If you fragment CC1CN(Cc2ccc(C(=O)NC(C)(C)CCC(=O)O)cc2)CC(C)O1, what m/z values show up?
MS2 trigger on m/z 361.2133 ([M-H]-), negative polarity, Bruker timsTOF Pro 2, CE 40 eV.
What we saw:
strong (> 30 %): 204.1397 317.2245
medium (5–30 %): 247.1454 283.1829 361.2134
weak (≤ 5 %): 203.1308 299.2136 343.2036
Ion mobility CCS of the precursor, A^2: 205.8
